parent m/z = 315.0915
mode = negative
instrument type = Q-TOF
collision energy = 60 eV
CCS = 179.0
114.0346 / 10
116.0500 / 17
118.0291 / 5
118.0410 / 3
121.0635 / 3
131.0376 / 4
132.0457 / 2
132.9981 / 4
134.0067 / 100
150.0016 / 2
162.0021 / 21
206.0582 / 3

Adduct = [M-H]-
Precursor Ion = C15H15N4O2S-
Fragments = 162.0021 C8H4NOS-; 134.0067 C7H4NS-; 116.0500 C8H6N-
Formula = C15H16N4O2S
Groups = aniline nitrogen; nitrile; sulfonamide; benzene ring; pyridine
Smiles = Cc1ccc(C#N)cc1S(=O)(=O)Nc1cccnc1N(C)C
